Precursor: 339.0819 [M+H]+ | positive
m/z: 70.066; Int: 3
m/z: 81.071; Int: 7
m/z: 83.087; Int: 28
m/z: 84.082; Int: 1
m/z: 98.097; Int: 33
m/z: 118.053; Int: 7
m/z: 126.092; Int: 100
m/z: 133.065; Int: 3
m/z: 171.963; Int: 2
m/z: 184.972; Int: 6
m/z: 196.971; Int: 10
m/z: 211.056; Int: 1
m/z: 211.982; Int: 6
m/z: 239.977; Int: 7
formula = C14H19BrN4O
fragments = 126.092 C7H12NO+; 98.097 C6H12N+; 83.087 C6H11+
name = 5-bromo-2-[1-(2-methylpiperidine-1-carbonyl)azetidin-3-yl]pyrimidine
smiles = CC1CCCCN1C(=O)N1CC(c2ncc(Br)cn2)C1
instrument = Bruker timsTOF Pro 2
collision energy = 40 eV
ccs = 170.4
